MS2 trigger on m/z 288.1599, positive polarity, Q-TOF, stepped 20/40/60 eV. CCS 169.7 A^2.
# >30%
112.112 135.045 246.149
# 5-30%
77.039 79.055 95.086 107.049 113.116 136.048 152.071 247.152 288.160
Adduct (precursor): [M+H-NH3]+. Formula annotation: C17H24N2O3. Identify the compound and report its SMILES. c1cc(O)c(C(=O)NC(CC(N)=O)C2CCCCC2)cc1C.
